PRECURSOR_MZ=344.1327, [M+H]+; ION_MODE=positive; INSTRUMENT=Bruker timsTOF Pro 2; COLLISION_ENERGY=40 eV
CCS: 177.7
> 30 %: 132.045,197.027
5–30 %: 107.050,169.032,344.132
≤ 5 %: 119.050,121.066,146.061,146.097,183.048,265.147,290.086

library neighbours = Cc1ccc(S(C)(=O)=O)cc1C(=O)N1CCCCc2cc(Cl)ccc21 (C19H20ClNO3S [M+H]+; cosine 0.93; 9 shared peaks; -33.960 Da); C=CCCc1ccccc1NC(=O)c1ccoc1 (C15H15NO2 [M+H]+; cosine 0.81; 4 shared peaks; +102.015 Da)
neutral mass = 343.1242
candidate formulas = C12H21N7OS2 (+1.5 ppm), C19H21NO3S (+3.5 ppm), C11H17F4N5O3 (-3.9 ppm), C16H19F2NO5 (+6.7 ppm); 58 CHNOPSFCl formulas within 10 ppm
formula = C19H21NO3S
fragments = 265.147 C18H19NO+, 197.027 C9H9O3S+, 169.032 C8H9O2S+, 146.061 C9H8NO+, 132.045 C8H6NO+, 119.050 C8H7O+
smiles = Cc1ccc(S(C)(=O)=O)cc1C(=O)N1CCCCc2ccccc21
name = 1-(5-methanesulfonyl-2-methylbenzoyl)-2,3,4,5-tetrahydro-1H-1-benzazepine
